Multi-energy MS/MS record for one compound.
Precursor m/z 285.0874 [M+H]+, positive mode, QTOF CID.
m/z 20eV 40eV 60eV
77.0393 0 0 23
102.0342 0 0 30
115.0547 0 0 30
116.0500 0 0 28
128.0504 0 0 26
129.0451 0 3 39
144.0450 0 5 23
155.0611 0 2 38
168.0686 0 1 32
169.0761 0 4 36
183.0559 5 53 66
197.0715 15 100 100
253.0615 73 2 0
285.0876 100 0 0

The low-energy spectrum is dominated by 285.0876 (C15H13N2O4+), the high-energy spectrum by 197.0715 (C12H9N2O+).
Q: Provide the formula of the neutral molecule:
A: C15H12N2O4
Q: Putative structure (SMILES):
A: COC(=O)c1ccc(Cc2nc3ccccc3c(=O)[nH]2)o1
